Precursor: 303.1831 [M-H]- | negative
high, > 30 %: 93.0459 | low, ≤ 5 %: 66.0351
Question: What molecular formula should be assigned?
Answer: C16H24N4O2
Question: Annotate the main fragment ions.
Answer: 93.0459 C5H5N2-
Question: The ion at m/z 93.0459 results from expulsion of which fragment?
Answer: C11H18N2O2
Question: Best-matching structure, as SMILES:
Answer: O=C(CCC1CCNCC1)NCCC(=O)Nc1cccnc1
Question: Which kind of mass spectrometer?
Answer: Bruker timsTOF Pro 2
Question: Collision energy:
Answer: 60 eV
Question: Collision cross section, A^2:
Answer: 175.1
